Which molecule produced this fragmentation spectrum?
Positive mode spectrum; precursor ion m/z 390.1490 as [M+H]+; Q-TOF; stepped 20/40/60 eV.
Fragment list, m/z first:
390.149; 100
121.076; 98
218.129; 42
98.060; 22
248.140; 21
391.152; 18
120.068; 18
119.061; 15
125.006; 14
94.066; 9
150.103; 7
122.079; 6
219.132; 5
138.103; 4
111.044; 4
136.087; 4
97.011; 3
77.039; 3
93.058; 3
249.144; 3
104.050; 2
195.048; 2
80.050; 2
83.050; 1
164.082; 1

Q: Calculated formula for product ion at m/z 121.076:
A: C7H9N2+
Q: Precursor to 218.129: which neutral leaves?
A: C7H8O3S
Q: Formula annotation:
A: C19H23N3O4S
Q: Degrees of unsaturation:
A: 10
Q: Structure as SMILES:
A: O=C(NC1CCc2[nH]ncc2C1)C1(S(=O)(=O)c2ccccc2)CCOCC1
Q: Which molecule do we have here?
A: 4-(benzenesulfonyl)-N-(4,5,6,7-tetrahydro-1H-indazol-5-yl)oxane-4-carboxamide
